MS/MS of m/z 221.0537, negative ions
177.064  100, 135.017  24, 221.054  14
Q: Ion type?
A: [M-H]-
Q: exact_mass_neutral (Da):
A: 222.0616
Q: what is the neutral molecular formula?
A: C8H9F3N2O2
Q: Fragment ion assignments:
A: 177.064 C7H8F3N2-, 135.017 C4H2F3N2-
Q: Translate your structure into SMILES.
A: CC(C)n1ncc(C(=O)O)c1C(F)(F)F
Q: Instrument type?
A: Orbitrap ID-X
Q: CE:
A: 15% (normalized)
